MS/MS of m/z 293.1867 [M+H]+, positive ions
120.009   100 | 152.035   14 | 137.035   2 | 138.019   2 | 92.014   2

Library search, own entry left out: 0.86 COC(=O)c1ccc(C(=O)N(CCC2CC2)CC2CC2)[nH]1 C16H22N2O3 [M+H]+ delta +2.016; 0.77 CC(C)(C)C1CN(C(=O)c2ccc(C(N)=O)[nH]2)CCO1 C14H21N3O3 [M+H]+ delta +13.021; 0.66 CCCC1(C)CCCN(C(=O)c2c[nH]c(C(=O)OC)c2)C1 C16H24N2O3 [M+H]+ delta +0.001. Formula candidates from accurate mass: C9H24N8OS (+0.2 ppm), C13H25FN2O4 (-1.4 ppm), C16H24N2O3 (+2.5 ppm), C14H29O4P (-3.2 ppm), C9H21FN8O2 (+7.8 ppm); 14 CHNOPSFCl formulas within 10 ppm. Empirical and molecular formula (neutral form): C16H24N2O3. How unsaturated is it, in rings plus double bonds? 6. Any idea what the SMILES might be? COC(=O)c1cc(C(=O)N2CC(C(C)C)C2C(C)C)c[nH]1. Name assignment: methyl 4-[2,3-bis(propan-2-yl)azetidine-1-carbonyl]-1H-pyrrole-2-carboxylate. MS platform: Bruker timsTOF Pro 2. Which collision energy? 40 eV. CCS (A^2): 173.8.
